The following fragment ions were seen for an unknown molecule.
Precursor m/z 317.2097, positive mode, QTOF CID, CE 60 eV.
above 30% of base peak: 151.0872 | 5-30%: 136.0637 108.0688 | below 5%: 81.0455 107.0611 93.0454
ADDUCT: [M+H]+
NEUTRAL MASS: 316.2012
PRECURSOR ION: C16H25N6O+
FRAGMENTS: 151.0872 C8H11N2O+; 108.0688 C6H8N2+; 107.0611 C6H7N2+; 81.0455 C4H5N2+
FORMULA: C16H24N6O
SMILES: Cc1nc(C2CCCCN2C(=O)c2cc(C(C)C)n(C)n2)n[nH]1
